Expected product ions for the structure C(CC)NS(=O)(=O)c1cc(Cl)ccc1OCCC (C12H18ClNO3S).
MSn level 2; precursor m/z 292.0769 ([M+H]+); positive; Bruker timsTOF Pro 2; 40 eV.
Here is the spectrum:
Mass & norm. int. & label \\
72.982 & 37 &  \\
98.999 & 508 & C5H4Cl+ \\
114.996 & 230 &  \\
126.996 & 154 & C6H4ClO+ \\
130.972 & 179 & C5H4ClS+ \\
142.990 & 1000 &  \\
144.981 & 82 &  \\
146.967 & 271 & C5H4ClOS+ \\
152.033 & 35 &  \\
158.965 & 44 & C6H4ClOS+ \\
174.964 & 122 &  \\
Ion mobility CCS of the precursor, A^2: 161.3
